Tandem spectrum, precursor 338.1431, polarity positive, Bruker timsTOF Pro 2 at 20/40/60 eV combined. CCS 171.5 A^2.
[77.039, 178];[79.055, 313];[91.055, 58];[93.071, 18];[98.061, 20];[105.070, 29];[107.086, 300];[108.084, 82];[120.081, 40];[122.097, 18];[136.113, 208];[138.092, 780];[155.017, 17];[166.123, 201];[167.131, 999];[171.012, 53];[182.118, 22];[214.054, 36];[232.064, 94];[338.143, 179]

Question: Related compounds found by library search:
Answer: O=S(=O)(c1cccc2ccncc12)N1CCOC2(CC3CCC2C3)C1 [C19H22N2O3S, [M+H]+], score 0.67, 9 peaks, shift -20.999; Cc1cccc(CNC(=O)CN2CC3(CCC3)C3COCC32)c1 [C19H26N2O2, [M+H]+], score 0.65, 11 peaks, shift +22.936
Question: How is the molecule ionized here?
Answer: [M+H]+
Question: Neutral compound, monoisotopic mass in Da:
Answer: 337.1348
Question: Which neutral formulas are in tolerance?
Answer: C17H23NO4S (+3.1 ppm), C10H17F6N5O (+6.2 ppm), C12H21F2N5O2S (-7.6 ppm), C10H20FN7O3S (+7.7 ppm); 50 CHNOPSFCl formulas within 10 ppm
Question: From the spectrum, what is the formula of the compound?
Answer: C17H23NO4S
Question: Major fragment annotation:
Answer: 167.131 C10H17NO+; 138.092 C8H12NO+; 79.055 C6H7+
Question: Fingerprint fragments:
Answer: 77.039 = phenyl
Question: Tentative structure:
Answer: COc1ccccc1S(=O)(=O)N1CCOC2(CC3CCC2C3)C1
